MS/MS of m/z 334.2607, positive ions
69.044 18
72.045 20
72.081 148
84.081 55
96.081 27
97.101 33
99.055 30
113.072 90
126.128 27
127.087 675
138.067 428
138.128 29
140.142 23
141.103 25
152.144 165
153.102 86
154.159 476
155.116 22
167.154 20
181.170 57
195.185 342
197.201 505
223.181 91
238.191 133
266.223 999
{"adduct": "[M+H]+", "candidate_formulas": "C18H31N5O (+1.7 ppm), C18H39NS2 (+3.1 ppm), C17H36ClN3O (-3.8 ppm); 8 CHNOPSFCl formulas within 10 ppm", "formula": "C18H31N5O", "smiles": "C(CNC(=O)N1CCCN(CC2CCCCC2)CC1)n1ccnc1", "instrument": "Bruker timsTOF Pro 2", "collision_energy": "40 eV", "ccs": "176.6"}
